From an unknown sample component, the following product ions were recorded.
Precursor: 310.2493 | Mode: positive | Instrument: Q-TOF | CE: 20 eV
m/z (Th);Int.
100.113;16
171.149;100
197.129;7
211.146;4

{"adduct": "[M+H]+", "formula": "C17H31N3O2", "groups": "amide; urea; piperidine", "name": "1-cycloheptyl-3-[1-(2-methylpiperidin-1-yl)-1-oxopropan-2-yl]urea", "smiles": "CC(NC(=O)NC1CCCCCC1)C(=O)N1CCCCC1C"}
